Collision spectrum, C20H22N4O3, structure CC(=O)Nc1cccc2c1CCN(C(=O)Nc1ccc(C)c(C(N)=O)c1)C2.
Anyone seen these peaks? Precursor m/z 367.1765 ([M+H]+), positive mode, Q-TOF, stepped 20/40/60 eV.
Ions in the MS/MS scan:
77.039:7 "C6H5+", 104.050:10 "C7H6N+", 132.045:51 "C8H6NO+"
132.081:37 "C9H10N+", 144.081:6 "C10H10N+", 147.092:9 "C9H11N2+"
160.040:81 "C9H6NO2+", 174.092:14 "C11H12NO+", 189.103:18 "C11H13N2O+"
191.119:9 "C11H15N2O+", 217.098:23 "C12H13N2O2+", 350.151:100 "C20H20N3O3+"
